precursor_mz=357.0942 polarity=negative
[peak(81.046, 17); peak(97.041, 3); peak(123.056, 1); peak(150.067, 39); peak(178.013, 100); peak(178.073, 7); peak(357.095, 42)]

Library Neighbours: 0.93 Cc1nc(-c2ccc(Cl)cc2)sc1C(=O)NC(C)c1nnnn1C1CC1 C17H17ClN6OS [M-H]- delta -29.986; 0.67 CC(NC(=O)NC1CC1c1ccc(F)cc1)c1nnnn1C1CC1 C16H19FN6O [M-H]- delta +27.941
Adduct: [M-H]-
Candidate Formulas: C16H15FN6OS (+0.7 ppm), C21H12F2N4 (-4.3 ppm), C17H16FN4O2P (+5.5 ppm), C11H21F2N4O3PS (-7.1 ppm); 114 CHNOPSFCl formulas within 10 ppm
Formula: C16H15FN6OS
Precursor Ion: C16H14FN6OS-
Fragments: 178.073 C7H8N5O-, 178.013 C9H5FNS-
Name: N-[1-(1-cyclopropyl-1H-1,2,3,4-tetrazol-5-yl)ethyl]-2-(2-fluorophenyl)-1,3-thiazole-5-carboxamide
Smiles: CC(NC(=O)c1cnc(-c2ccccc2F)s1)c1nnnn1C1CC1
Instrument: Bruker timsTOF Pro 2
Collision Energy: 20/40/60 eV combined
Ccs: 185.0
